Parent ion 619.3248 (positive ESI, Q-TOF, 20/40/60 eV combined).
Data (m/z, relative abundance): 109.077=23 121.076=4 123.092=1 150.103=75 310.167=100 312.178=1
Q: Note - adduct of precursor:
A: [2M+H]+
Q: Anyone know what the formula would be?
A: C17H19N5O
Q: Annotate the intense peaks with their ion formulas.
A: 310.167 C17H20N5O+; 150.103 C8H12N3+; 121.076 C7H9N2+; 109.077 C6H9N2+
Q: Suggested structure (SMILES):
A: Cc1ccc(-c2nnc(CN3CCc4c(ncn4C)C3)o2)cc1
